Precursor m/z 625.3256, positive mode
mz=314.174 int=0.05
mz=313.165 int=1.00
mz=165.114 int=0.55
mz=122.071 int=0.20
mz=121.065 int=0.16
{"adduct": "[2M+H]+", "neutral_mass": "312.1586", "formula": "C17H20N4O2", "precursor_ion": "C34H41N8O4+", "smiles": "COc1cccc(CC(=O)N2CCN(c3ncccn3)CC2)c1", "instrument": "Bruker timsTOF Pro 2", "collision_energy": "stepped 20/40/60 eV", "ccs": "246.8"}
